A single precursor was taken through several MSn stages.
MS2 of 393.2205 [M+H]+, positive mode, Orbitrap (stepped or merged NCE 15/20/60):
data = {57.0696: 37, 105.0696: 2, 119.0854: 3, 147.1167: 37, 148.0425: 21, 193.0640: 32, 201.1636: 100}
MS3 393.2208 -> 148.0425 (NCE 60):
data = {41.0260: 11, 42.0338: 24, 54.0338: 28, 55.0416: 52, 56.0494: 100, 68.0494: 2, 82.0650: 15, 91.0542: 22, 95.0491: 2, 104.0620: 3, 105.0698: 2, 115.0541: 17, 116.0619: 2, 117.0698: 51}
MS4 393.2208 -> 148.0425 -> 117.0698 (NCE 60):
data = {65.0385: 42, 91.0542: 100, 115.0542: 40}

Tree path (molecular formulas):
C21H33N2O3S+ -(C16H23NO)-> C5H10NO2S+
FORMULA: C21H32N2O3S
SMILES: CC(C)(C)c1ccc(C2(NC(=O)CN3CCS(=O)(=O)CC3)CCCC2)cc1
